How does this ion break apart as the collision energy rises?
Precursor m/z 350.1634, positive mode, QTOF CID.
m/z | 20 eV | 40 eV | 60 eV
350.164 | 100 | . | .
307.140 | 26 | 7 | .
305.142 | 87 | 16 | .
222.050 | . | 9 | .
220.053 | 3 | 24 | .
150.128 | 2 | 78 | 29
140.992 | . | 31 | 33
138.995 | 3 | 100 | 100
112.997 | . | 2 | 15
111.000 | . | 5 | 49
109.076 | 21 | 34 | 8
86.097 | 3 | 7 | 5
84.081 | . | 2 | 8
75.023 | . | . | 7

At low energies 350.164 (C18H25ClN3O2+) dominates the spectrum; 138.995 (C7H4ClO+) does so at high energies.
Q: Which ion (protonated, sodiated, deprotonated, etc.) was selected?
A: [M+H]+
Q: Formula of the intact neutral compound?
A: C18H24ClN3O2
Q: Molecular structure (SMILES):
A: NC(=O)C1(N2CCCCC2)CCN(C(=O)c2ccccc2Cl)CC1
